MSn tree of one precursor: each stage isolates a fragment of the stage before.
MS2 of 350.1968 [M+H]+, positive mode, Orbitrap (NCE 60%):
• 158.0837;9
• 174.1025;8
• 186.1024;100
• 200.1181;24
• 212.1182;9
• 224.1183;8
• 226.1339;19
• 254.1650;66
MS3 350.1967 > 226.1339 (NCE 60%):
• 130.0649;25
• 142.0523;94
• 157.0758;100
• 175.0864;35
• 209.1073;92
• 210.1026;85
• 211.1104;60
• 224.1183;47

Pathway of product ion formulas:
C20H24N5O+ -(C6H8N2O)-> C14H16N3+
1. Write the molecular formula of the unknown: C20H23N5O
2. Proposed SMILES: Cc1cc(C)c2ccc(N3CCC(COc4cnccn4)CC3)nc2n1
3. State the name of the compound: 2,4-dimethyl-7-{4-[(pyrazin-2-yloxy)methyl]piperidin-1-yl}-1,8-naphthyridine
